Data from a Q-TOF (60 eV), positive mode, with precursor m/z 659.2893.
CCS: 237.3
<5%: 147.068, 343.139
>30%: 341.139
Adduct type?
[2M+Na]+
What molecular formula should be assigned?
C16H19FN4O2
Product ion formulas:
341.139 C16H19FN4NaO2+
Structure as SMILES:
CN(Cc1cc(C#N)ccc1F)C(=O)CN1CCC(C(N)=O)C1
